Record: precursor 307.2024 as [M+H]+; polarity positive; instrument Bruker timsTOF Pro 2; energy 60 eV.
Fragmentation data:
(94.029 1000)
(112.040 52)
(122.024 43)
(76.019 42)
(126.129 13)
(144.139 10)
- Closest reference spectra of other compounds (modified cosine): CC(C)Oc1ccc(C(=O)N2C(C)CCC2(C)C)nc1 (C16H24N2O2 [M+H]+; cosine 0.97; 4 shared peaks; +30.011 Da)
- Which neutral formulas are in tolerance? C10H26N8OS (+0.3 ppm), C17H26N2O3 (+2.6 ppm), C15H28F2N2S (+3.3 ppm), C17H29ClF2 (+8.3 ppm); 14 CHNOPSFCl formulas within 10 ppm
- Identify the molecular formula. C17H26N2O3
- Peak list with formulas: 122.024 C6H4NO2+; 94.029 C5H4NO+; 76.019 C5H2N+
- Can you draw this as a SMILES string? CC(C)Oc1ccc(C(=O)N2CCCC(CCO)CC2)nc1
